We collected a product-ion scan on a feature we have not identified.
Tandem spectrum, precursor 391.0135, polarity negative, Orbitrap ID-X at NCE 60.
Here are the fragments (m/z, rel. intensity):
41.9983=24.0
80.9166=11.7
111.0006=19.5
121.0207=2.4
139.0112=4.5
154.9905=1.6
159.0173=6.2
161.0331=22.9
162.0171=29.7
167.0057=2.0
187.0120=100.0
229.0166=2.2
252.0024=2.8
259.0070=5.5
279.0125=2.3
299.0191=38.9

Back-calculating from [M-H]-, 391.0135 + 1.0073 yields a neutral mass of 392.0208 Da.
Formula: C15H12ClF3N2O3S, -0.4 ppm, RDBE 9 (one of 122 candidates at 5 ppm).
Fragment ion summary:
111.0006 C6H4Cl-, loss of C9H7F3N2O3S
41.9983 CNO-, loss of C14H11ClF3NO2S; cyanate
Putative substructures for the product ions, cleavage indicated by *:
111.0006 *c1ccc(Cl)cc1
Note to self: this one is O=C(NCCS(=O)(=O)c1ccc(C(F)(F)F)cn1)c1ccc(Cl)cc1, C15H12ClF3N2O3S.
